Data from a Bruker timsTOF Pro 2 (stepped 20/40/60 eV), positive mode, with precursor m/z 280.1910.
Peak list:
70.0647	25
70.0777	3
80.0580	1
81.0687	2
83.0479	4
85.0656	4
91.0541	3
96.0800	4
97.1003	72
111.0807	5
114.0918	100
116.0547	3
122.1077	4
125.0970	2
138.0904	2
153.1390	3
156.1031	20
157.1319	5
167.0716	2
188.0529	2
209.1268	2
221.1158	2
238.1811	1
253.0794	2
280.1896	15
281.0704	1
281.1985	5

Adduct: [M+H-H2O]+
Formula: C16H27NO4
Name: 3-[1-(3-methylcyclohexyl)-N-[(oxolan-2-yl)methyl]formamido]propanoic acid
Smiles: CC1CCCC(C(=O)N(CCC(=O)O)CC2CCCO2)C1
